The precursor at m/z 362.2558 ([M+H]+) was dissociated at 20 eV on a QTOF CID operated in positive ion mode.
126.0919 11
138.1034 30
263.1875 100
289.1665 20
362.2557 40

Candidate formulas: C19H31N5O2 (+2.1 ppm), C19H39NOS2 (+3.4 ppm), C24H31N3 (-9.1 ppm), C19H36FNO2S (+9.5 ppm); 14 CHNOPSFCl formulas within 10 ppm. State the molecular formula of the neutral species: C19H31N5O2. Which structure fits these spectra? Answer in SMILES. Cc1cnn(C2CN(C(=O)CC3CCCN(C(=O)NCC(C)C)C3)C2)c1.
